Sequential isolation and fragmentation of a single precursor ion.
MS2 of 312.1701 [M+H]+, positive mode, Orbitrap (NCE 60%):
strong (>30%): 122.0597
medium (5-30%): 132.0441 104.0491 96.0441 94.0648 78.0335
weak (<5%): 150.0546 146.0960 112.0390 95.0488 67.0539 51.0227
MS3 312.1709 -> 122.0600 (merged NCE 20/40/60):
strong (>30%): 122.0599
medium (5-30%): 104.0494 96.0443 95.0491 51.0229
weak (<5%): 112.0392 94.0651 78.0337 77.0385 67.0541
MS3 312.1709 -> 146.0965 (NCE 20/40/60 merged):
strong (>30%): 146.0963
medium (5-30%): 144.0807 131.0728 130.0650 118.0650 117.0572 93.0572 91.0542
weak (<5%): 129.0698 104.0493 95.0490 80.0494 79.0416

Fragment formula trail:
C18H22N3O2+ -(C11H14N2O)-> C7H8NO+
C18H22N3O2+ -(C8H10N2O2)-> C10H12N+
{"formula": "C18H21N3O2", "smiles": "n1ccc(CC2CCN(C(=O)c3ncccc3OCC)C2)cc1"}
